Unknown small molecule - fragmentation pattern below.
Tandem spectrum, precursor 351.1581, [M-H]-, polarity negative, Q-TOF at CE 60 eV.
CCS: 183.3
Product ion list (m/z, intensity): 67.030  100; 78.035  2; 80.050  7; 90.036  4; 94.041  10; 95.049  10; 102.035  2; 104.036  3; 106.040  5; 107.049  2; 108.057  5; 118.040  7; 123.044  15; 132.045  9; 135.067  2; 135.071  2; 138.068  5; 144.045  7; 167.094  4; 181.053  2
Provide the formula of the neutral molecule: C18H20N6O2. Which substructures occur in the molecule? amide; methoxy; benzene ring; pyrrolidine; pyrazole. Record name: 4-[(3S,4S)-4-methoxy-1-{2-[(1H-pyrazol-1-yl)methyl]benzoyl}pyrrolidin-3-yl]-1H-1,2,3-triazole. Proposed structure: COC1CN(C(=O)c2ccccc2Cn2cccn2)CC1c1c[nH]nn1.
